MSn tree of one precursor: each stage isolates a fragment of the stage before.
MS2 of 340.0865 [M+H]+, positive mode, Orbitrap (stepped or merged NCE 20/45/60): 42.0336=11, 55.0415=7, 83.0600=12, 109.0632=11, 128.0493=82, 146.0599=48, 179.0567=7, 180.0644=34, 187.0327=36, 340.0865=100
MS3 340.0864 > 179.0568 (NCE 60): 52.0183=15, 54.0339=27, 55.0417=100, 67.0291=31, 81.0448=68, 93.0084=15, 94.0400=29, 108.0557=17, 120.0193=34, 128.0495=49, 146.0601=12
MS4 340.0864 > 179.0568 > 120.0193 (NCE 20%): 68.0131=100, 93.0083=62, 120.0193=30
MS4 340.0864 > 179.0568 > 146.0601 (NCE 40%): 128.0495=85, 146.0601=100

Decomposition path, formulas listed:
C16H14N5O2S+ -(C9H7NS)-> C7H7N4O2+ -(C2H5NO)-> C5H2N3O+
Formula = C16H13N5O2S
Smiles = n1c(Sc2nc3c(c(=O)[nH]c(=O)n3C)n2C)ccc2ccccc12
